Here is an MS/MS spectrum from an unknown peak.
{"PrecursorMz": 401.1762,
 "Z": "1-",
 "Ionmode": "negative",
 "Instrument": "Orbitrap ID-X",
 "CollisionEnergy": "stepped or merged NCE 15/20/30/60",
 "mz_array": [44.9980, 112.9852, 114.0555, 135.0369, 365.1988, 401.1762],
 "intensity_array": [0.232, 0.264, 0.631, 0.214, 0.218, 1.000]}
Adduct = [M+Cl]-
Formula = C18H27FN4O3
Smiles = CC(=O)N1CCCN(c2ccc(F)cc2NC(=O)NC(C)(C)CO)CC1
